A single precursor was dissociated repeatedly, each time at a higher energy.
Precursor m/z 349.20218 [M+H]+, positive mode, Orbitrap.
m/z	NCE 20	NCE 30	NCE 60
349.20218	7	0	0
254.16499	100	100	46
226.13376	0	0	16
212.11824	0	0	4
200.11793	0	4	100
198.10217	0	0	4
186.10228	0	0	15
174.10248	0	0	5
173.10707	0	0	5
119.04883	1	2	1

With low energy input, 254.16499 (C16H20N3+) is the prominent product ion; with high energy input, 200.11793 (C12H14N3+) is.
{"fragments": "254.16499 C16H20N3+; 226.13376 C14H16N3+; 200.11793 C12H14N3+; 186.10228 C11H12N3+", "formula": "C21H24N4O", "smiles": "Cc1cc(C)c2ccc(N3CCCC(COc4ccncc4)C3)nc2n1"}
